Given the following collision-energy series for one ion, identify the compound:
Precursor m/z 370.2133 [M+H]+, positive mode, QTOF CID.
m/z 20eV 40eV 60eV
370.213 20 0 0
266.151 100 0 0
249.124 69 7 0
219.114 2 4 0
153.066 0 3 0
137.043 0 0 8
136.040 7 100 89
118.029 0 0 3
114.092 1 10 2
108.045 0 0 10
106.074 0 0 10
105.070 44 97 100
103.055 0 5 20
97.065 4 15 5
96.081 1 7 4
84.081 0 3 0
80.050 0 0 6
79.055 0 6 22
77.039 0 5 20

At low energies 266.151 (C13H20N3O3+) dominates the spectrum; 105.070 (C8H9+) does so at high energies.
Major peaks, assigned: 266.151 C13H20N3O3+, 249.124 C13H17N2O3+, 136.040 C7H6NO2+, 105.070 C8H9+, 103.055 C8H7+, 97.065 C6H9O+, 79.055 C6H7+, 77.039 C6H5+
Which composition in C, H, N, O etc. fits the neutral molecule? C21H27N3O3
Compound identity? 4-methyl-6-oxo-N-({4-[(1-phenylethyl)amino]oxan-4-yl}methyl)-1,6-dihydropyridine-3-carboxamide
Which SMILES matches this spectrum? Cc1cc(=O)[nH]cc1C(=O)NCC1(NC(C)c2ccccc2)CCOCC1
